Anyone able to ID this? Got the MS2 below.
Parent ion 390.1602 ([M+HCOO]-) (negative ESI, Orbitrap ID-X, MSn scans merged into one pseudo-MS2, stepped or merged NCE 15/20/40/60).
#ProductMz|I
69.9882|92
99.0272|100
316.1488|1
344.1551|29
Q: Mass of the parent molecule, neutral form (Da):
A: 345.1623
Q: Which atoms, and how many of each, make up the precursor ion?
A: C18H24N5O3S-
Q: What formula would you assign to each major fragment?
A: 344.1551 C17H22N5OS-
Q: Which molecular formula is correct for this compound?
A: C17H23N5OS
Q: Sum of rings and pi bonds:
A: 9
Q: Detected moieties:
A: amide, pyridine, piperidine
Q: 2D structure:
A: CCCc1nnsc1C(=O)NCC1CCN(c2ccncc2)CC1
